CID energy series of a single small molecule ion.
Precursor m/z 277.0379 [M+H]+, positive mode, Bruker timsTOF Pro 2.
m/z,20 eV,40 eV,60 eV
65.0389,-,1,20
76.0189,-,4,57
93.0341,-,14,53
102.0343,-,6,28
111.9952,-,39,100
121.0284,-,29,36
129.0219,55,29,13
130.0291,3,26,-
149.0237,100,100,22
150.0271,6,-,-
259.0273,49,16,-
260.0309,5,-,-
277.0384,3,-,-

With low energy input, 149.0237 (C8H5O3+) is the prominent product ion; with high energy input, 111.9952 (C5H3ClN+) is.
{"formula": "C13H9ClN2O3", "smiles": "O=C(O)c1ccccc1C(=O)Nc1ccc(Cl)cn1"}
